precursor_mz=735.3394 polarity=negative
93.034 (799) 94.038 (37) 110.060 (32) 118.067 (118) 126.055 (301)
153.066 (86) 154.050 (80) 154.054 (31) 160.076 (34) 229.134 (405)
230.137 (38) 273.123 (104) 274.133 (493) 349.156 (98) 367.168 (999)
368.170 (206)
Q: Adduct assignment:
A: [2M-H]-
Q: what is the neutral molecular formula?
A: C21H24N2O4
Q: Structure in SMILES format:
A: O=C(CN1CCCC1C(=O)O)NCc1ccc(COc2ccccc2)cc1
Q: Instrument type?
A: Bruker timsTOF Pro 2
Q: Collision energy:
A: 60 eV
Q: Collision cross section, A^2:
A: 265.3
